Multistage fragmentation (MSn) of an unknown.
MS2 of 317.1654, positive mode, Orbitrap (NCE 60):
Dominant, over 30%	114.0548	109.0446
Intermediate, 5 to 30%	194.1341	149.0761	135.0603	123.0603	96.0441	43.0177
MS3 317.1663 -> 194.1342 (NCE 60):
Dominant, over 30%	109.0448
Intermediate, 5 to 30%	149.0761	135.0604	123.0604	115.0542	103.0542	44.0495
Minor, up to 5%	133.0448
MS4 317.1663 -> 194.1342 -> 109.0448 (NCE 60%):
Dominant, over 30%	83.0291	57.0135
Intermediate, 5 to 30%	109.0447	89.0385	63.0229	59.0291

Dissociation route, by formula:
C18H22FN2O2+ -(C6H5NO2)-> C12H17FN+ -(C5H11N)-> C7H6F+
Which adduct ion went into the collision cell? [M+H]+
Which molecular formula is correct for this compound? C18H21FN2O2
Annotation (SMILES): Cc1cc(CC(=O)N2CCCC(c3ccc(F)cc3)CC2)no1
